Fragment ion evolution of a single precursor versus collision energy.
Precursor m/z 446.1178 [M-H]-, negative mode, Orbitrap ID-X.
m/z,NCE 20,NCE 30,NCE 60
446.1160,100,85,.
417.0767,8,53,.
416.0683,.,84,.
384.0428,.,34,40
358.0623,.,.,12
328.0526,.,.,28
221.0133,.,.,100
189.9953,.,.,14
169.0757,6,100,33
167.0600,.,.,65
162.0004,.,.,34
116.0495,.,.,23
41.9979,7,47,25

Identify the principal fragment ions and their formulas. 417.0767 C22H15N3O4S-; 416.0683 C22H14N3O4S-; 169.0757 C11H9N2-; 41.9979 CNO-. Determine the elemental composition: C24H21N3O4S. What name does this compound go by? METHYL 5-{1H,4H,5H-BENZO[G]INDAZOLE-3-AMIDO}-3-ETHOXY-1-BENZOTHIOPHENE-2-CARBOXYLATE. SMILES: [nH]1nc2c(c1C(=O)Nc1ccc3sc(C(=O)OC)c(OCC)c3c1)CCc1ccccc1-2.
